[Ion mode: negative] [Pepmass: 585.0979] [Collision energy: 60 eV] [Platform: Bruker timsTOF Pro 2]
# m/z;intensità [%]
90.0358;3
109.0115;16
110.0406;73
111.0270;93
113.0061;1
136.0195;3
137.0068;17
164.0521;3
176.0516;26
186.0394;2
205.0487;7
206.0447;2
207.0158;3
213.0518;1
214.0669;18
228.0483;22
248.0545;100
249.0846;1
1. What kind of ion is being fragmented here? [2M-H]-
2. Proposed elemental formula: C14H12FNO3S
3. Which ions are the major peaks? 176.0516 C10H7FNO-, 164.0521 C9H7FNO-, 137.0068 C7H5OS-, 111.0270 C6H7S-, 110.0406 C6H5FN-, 109.0115 C6H5S-
4. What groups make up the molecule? carboxylic acid; amide; benzene ring; thiophene; aryl fluoride
5. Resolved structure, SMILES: O=C(CCc1cccs1)Nc1ccc(F)c(C(=O)O)c1
6. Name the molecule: 2-fluoro-5-[3-(thiophen-2-yl)propanamido]benzoic acid
